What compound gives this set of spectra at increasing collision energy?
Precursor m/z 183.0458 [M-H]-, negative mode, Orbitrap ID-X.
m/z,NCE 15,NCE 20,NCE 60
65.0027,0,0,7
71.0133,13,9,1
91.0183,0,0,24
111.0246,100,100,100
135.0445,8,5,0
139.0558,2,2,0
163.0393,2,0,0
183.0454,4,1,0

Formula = C9H9FO3
Name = 2-(2-fluorophenoxy)propanoic acid
Smiles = CC(Oc1ccccc1F)C(=O)O
